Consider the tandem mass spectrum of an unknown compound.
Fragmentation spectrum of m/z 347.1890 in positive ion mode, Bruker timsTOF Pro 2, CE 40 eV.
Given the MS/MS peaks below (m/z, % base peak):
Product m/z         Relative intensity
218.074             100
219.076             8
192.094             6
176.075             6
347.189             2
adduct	[M+H]+
formula	C18H23FN4O2
smiles	O=C(NCc1ccc(-n2ccnc2)c(F)c1)NC1CCC(CO)CC1
